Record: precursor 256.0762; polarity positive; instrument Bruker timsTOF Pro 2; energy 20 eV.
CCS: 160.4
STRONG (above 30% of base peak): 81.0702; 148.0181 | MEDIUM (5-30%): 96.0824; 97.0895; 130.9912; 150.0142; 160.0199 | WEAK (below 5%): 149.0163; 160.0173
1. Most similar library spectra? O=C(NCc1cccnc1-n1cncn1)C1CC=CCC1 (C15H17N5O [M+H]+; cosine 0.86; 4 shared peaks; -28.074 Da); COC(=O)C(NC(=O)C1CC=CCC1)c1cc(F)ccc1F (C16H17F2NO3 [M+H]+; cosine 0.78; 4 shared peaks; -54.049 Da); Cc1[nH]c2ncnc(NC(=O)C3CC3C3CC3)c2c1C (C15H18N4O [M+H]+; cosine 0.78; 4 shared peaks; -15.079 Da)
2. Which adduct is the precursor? [M+H-H2O]+
3. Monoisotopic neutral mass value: 273.0783
4. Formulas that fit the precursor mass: C9H20ClNO4S (-2.4 ppm), C10H15N3O4S (+4.3 ppm), C9H17ClFNO5 (+5.7 ppm), C10H15F4NOS (-5.7 ppm), C12H16ClNO4 (+9.9 ppm); 32 CHNOPSFCl formulas within 10 ppm
5. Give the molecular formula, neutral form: C10H15N3O4S
6. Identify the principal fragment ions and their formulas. 148.0181 C3H6N3O2S+; 130.9912 C3H3N2O2S+; 97.0895 C6H11N+; 96.0824 C6H10N+; 81.0702 C6H9+
7. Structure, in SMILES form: O=C(O)C1(CNS(=O)(=O)c2c[nH]cn2)CCCC1
